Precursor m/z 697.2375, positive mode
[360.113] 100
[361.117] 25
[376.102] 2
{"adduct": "[2M+Na]+", "neutral_mass": "337.1238", "formula": "C16H17F2N3O3", "fragments": "360.113 C16H17F2N3NaO3+", "instrument": "Bruker timsTOF Pro 2", "collision_energy": "60 eV", "ccs": "242.1"}
